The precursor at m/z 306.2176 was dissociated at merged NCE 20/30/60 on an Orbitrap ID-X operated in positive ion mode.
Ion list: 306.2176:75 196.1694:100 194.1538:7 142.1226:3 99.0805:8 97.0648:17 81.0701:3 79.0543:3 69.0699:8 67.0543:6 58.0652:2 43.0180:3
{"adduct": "[M+H]+", "formula": "C17H27N3O2", "smiles": "Cc1cnc(OCC2CCCN(CC3CCOCC3)C2)nc1"}
